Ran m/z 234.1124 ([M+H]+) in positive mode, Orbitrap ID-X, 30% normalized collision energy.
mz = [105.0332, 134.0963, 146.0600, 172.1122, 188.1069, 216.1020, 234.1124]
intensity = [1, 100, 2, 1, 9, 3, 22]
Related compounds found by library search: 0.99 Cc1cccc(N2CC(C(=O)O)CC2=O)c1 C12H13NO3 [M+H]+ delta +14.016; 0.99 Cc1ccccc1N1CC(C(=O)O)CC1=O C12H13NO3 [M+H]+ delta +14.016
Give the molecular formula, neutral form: C13H15NO3
Which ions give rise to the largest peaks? 188.1069 C12H14NO+; 134.0963 C9H12N+
Present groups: carboxylic acid; lactam; benzene ring
Deduced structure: c1(N2CC(C(=O)O)CC2=O)ccc(C)c(C)c1
